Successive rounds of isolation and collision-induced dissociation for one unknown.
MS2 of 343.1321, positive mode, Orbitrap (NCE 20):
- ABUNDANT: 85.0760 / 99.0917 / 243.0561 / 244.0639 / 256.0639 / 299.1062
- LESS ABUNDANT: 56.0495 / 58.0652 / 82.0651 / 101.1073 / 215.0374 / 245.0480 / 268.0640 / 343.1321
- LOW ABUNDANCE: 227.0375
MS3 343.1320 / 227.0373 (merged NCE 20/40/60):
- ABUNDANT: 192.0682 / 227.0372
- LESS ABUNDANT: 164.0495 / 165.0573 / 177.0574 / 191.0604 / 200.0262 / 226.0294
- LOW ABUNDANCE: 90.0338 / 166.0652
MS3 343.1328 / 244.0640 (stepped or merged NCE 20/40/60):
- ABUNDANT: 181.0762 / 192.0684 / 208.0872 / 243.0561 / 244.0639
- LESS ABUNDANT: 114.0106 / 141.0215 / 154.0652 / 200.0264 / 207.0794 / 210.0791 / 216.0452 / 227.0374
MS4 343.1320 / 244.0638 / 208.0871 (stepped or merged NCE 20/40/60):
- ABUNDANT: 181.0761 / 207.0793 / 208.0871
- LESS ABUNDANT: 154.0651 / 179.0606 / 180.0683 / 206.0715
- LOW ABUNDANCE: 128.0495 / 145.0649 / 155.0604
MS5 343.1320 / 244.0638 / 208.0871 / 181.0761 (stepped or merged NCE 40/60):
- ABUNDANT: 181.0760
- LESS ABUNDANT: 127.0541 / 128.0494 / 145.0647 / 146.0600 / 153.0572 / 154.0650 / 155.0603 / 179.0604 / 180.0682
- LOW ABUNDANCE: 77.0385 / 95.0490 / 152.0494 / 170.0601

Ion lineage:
C18H20ClN4O+, minus C5H12N2O gives C13H8ClN2+
C18H20ClN4O+, minus C5H9NO gives C13H11ClN3+, minus ClH gives C13H10N3+, minus CHN gives C12H9N2+
{"adduct": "[M+H]+", "formula": "C18H19ClN4O", "class": "Benzodiazepines / Dibenzodiazepines", "smiles": "C[N+]1([O-])CCN(C2=Nc3cc(Cl)ccc3Nc3ccccc32)CC1", "name": "Clozapine N-oxide"}
